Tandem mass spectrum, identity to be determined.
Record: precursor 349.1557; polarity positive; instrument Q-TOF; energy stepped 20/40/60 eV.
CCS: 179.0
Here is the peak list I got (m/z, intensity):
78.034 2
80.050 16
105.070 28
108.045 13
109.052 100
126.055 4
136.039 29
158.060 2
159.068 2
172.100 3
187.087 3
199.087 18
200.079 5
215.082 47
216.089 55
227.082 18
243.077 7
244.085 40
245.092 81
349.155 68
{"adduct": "[M+H]+", "formula": "C21H20N2O3", "smiles": "c1ccc(C(C)Oc2ccccc2NC(=O)c2ccn(C)c(=O)c2)cc1"}
